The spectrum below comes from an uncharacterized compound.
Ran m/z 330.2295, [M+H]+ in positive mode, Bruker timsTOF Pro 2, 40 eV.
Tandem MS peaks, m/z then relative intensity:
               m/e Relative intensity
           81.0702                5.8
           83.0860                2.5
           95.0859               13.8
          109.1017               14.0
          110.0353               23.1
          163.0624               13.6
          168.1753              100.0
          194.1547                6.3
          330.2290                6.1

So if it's [M+H]+, the molecule itself is 330.2295 - 1.0073 = 329.2222 Da.
Filtering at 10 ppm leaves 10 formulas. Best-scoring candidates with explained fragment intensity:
C15H28FN5O2 -1.5 ppm, 92%
C18H27N5O +2.0 ppm, 100%
C16H32N3O2P -3.0 ppm, 92%
C17H31NO5 +6.1 ppm, 79%
C15H31N5OS -8.2 ppm, 92%
Fragment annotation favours C18H27N5O, with a +2.0 ppm error and RDBE of 8.
The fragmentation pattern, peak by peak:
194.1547 C12H20NO+, loss of C6H8N4
168.1753 C11H22N+, loss of C7H6N4O
163.0624 C7H7N4O+, loss of C11H21N
110.0353 C4H4N3O+, loss of C14H24N2
109.1017 C8H13+, loss of C10H15N5O
95.0859 C7H11+, loss of C11H17N5O
81.0702 C6H9+, loss of C12H19N5O
Record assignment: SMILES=N#CCCn1ccc(NC(=O)N2CCCC3(CCCCC3)CC2)n1; formula=C18H27N5O
